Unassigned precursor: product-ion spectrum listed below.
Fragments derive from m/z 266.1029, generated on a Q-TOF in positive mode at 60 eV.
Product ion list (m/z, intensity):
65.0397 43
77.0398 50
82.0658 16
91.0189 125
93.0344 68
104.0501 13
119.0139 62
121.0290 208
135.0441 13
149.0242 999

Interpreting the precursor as [M+H]+ gives M = 266.1029 - 1.0073, i.e. 265.0956 Da.
For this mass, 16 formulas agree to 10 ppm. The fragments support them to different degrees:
C10H16FNO6 -2.0 ppm, 99%
C13H15NO5 +2.3 ppm, 100%
C14H11N5O -2.8 ppm, 96%
C11H12FN5O2 -7.1 ppm, 100%
Tie-break: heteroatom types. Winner C13H15NO5 (+2.3 ppm, RDBE 7); runner-up C11H12FN5O2 needs more element kinds.
So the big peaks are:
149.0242 C8H5O3+, loss of C5H11NO2
121.0290 C7H5O2+, loss of C6H11NO3
119.0139 C7H3O2+, loss of C6H13NO3
93.0344 C6H5O+, loss of C7H11NO4
91.0189 C6H3O+, loss of C7H13NO4
77.0398 C6H5+, loss of C7H11NO5; phenyl
65.0397 C5H5+, loss of C8H11NO5
Output: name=(3R,5S)-1-(1,3-dioxaindane-4-carbonyl)-5-(hydroxymethyl)pyrrolidin-3-ol; formula=C13H15NO5; smiles=c12cccc(C(=O)N3CC(O)CC3CO)c1OCO2
